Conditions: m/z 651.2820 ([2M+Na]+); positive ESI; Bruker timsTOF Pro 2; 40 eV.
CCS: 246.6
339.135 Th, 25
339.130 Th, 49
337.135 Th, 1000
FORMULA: C18H22N2OS
FRAGMENTS: 337.135 C18H22N2NaOS+
RDBE: 9
SMILES: CCc1ccc(C(=O)NCC2CCN(c3ccccc3)C2)s1
NAME: 5-ethyl-N-[(1-phenylpyrrolidin-3-yl)methyl]thiophene-2-carboxamide
